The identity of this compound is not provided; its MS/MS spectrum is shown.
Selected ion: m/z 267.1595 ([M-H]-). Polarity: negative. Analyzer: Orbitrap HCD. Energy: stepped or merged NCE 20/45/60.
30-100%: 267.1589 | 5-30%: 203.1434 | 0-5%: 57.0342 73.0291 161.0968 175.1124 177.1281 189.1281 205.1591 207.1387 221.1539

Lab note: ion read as [M-H]-, so M = 267.1595 + 1.0073 = 268.1668 Da.
My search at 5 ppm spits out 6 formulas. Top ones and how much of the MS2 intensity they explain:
C10H25ClN4O2 +0.6 ppm, 47%
C9H25N4O3P +1.3 ppm, 89%
C13H26F2OS -1.7 ppm, 6%
C15H24O4 -2.5 ppm, 100%
C8H21FN6O3 +3.2 ppm, 43%
Note: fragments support C15H24O4 best. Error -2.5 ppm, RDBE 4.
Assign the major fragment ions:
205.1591 C14H21O-, loss of CH2O3
203.1434 C14H19O-, loss of CH4O3
Identification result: 3alpha-hydroxyilicic acid (C15H24O4) with SMILES C=C(C(=O)O)C1CCC2(C)CCC(O)C(C)(O)C2C1.
Name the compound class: Prenol lipids / Sesquiterpenoids
Predominant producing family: Asteraceae
